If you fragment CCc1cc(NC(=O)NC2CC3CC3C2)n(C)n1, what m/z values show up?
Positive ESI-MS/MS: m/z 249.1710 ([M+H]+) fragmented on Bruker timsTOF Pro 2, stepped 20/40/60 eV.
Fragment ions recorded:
major:
126.1030 / 152.0823
moderate:
81.0448 / 96.0559 / 98.0716 / 111.0796 / 124.0509 / 249.1716
